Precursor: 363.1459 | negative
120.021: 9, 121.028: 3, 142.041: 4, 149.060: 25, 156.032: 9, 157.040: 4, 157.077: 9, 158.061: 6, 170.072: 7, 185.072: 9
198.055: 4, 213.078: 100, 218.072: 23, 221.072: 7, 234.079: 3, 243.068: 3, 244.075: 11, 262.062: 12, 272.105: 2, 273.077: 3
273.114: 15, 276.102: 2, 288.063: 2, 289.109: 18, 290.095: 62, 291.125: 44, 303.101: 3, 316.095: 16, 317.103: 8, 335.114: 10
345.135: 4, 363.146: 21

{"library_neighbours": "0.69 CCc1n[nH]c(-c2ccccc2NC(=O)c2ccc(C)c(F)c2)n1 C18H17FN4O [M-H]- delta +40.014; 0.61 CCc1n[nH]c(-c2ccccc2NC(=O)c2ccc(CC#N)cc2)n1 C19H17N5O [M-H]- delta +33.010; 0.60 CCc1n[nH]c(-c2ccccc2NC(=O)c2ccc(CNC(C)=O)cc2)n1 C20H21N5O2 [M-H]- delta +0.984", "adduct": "[M-H]-", "candidate_formulas": "C20H20N4O3 (-1.0 ppm), C13H17FN10O2 (+3.2 ppm), C20H25FO3S (+6.4 ppm), C11H25N8O2PS (-7.4 ppm), C14H28Cl2F2N2O2 (+9.8 ppm); 82 CHNOPSFCl formulas within 10 ppm", "formula": "C20H20N4O3", "smiles": "CCOC(=O)c1ccc(C(=O)Nc2ccccc2-c2nc(CC)n[nH]2)cc1", "instrument": "Bruker timsTOF Pro 2", "collision_energy": "40 eV", "ccs": "194.7"}
